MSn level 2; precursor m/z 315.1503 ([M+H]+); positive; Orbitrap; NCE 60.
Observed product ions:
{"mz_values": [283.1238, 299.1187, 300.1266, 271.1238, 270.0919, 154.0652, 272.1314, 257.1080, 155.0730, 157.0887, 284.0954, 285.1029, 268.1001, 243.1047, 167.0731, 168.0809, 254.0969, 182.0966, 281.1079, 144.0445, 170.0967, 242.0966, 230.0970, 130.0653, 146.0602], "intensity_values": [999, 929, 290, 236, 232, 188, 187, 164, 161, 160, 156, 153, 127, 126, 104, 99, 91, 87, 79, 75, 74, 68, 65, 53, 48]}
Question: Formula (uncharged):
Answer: C21H18N2O
Question: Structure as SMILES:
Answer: c1cc(N(C)C)c2ccccc2c1C=C1C(=O)Nc2ccccc21
Question: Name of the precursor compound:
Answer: MAZ51
